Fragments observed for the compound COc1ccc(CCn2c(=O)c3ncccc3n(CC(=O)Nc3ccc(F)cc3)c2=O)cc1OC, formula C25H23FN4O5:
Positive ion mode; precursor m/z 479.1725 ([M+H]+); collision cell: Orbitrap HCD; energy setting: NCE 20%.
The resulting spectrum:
# tall, > 30 %
165.0911 368.1239 479.1723
# medium, 5–30 %
340.1292
